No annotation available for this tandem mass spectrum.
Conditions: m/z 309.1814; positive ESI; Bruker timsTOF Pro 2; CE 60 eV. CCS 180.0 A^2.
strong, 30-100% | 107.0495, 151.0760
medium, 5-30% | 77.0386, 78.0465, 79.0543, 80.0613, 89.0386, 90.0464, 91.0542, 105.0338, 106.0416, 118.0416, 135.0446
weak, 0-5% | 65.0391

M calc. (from [M+H]+): 309.1814 - 1.0073 = 308.1741 Da
22 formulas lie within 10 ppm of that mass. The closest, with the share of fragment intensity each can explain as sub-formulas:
C16H24N2O4 +1.7 ppm, 98%
C17H20N6 -2.7 ppm, 26%
C14H21FN6O -6.4 ppm, 72%
Highest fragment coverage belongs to C16H24N2O4, which deviates by +1.7 ppm and has RDBE 6.
The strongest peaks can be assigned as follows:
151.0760 C9H11O2+, loss of C7H14N2O2
135.0446 C8H7O2+, loss of C8H18N2O2
107.0495 C7H7O+, loss of C9H18N2O3; hydroxybenzyl
106.0416 C7H6O+, loss of C9H19N2O3
90.0464 C7H6+, loss of C9H19N2O4
Formula C16H24N2O4 - structure COc1ccc(CN2CCN(CCC(=O)O)CC2)cc1OC.
